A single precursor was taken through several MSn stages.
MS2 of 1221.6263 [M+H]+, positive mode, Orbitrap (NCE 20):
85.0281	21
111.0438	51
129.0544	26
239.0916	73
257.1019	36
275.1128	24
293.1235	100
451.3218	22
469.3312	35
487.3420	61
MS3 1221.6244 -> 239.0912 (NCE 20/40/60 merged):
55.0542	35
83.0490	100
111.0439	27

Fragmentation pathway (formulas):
C59H97O26+ -(C47H82O21)-> C12H15O5+
FORMULA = C59H96O26
NP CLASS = Terpenoids / Triterpenoids / Oleanane triterpenoids
SMILES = CC1OC(OC2C(O)COC(OC3C(C)OC(OC4C(OC(=O)C56CCC(C)(C)CC5C5=CCC7C8(C)CC(O)C(OC9OC(C)C(O)C(O)C9O)C(C)(CO)C8CCC7(C)C5(C)CC6O)OC(C)C(O)C4O)C(O)C3O)C2O)C(O)C(O)C1O
REPORTED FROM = Bellis perennis, Aster bellidiastrum
